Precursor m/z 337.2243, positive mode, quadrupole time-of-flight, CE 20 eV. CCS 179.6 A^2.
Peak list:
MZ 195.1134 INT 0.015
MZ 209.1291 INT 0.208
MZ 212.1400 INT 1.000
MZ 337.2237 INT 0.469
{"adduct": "[M+H]+", "candidate_formulas": "C17H28N4O3 (+2.6 ppm), C15H25FN8 (-4.8 ppm), C22H28N2O (-9.3 ppm); 18 CHNOPSFCl formulas within 10 ppm", "formula": "C17H28N4O3", "groups": "amide; tertiary amine; urea; piperidine; furan", "smiles": "CCN(Cc1ccoc1)C(=O)NCCCN1CCCC(C(N)=O)C1"}
